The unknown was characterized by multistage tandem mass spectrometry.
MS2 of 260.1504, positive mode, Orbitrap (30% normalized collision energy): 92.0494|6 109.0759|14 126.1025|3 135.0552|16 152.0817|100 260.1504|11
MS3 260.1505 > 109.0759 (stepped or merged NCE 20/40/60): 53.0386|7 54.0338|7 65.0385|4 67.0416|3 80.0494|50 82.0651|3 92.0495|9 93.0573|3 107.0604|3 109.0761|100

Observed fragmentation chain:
C13H18N5O+ -(C7H9N3O)-> C6H9N2+
Adduct	[M+H]+
Formula	C13H17N5O
Smiles	C(NC(=O)Nc1c(C)nn(C)c1C)c1cccnc1
